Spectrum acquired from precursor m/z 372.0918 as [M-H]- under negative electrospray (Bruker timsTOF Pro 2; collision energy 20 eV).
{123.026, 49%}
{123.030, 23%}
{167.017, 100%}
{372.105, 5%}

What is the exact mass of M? 373.0984. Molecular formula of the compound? C19H19NO5S. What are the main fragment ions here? 167.017 C8H7O2S-, 123.026 C7H7S-. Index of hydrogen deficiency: 11. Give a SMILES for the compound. CC(OC(=O)c1cc2c(s1)CCC2)C(=O)Nc1ccc2c(c1)OCCO2.
